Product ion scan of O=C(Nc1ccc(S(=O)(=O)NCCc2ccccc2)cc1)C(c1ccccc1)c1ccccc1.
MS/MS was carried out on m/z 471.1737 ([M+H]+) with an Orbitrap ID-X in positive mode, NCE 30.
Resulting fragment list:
156.0111/100[C6H6NO2S+] 350.0849/63[C20H16NO3S+] 105.0696/41[C8H9+]
167.0855/40[C13H11+] 286.1234/33[C20H16NO+] 140.0162/23[C6H6NOS+]
108.0440/18 120.0807/13[C8H10N+]
